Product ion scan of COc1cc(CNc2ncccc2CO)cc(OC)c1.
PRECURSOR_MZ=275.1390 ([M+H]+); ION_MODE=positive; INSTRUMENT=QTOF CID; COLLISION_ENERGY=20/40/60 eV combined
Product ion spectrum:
m/z          Height
=========================
77.039       0.13
78.047       0.07
79.054       0.02
91.055       0.17
107.061      0.03
108.058      0.04
121.065      0.10
136.052      0.02
151.076      1.00
257.129      0.08
275.140      0.23
